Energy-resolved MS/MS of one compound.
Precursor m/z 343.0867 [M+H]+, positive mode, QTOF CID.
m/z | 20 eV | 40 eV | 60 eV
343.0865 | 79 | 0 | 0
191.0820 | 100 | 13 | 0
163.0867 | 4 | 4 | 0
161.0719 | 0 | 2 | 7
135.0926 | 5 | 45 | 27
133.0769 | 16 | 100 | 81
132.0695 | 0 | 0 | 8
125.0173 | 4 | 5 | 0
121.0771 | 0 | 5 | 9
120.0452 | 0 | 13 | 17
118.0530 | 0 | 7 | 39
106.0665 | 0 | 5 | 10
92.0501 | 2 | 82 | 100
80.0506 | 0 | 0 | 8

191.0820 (C10H11N2O2+) dominates at low energy and 92.0501 (C6H6N+) at high energy.
Q: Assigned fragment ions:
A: 191.0820 C10H11N2O2+; 135.0926 C8H11N2+; 133.0769 C8H9N2+; 120.0452 C7H6NO+; 118.0530 C7H6N2+; 92.0501 C6H6N+
Q: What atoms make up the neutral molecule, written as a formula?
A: C16H14N4O3S
Q: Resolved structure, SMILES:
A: CN1C(=O)COC(c2nc(-c3cccs3)no2)C1c1cccnc1
